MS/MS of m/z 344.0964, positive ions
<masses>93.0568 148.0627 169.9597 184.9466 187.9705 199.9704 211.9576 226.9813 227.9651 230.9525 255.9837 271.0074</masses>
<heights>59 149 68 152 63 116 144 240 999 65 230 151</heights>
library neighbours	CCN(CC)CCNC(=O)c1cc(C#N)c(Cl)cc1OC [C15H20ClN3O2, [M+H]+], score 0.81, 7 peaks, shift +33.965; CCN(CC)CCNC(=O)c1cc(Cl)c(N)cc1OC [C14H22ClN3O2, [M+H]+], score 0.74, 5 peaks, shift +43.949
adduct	[M+H]+
formula	C14H22BrN3O2
precursor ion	C14H23BrN3O2+
class	Phenol ethers / Aminophenyl ethers
groups	amide, methoxy, tertiary amine, aniline nitrogen, benzene ring, aryl bromide
smiles	CCN(CC)CCNC(=O)c1cc(Br)c(N)cc1OC
name	bromopride
instrument	Orbitrap ID-X
collision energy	60% (normalized)
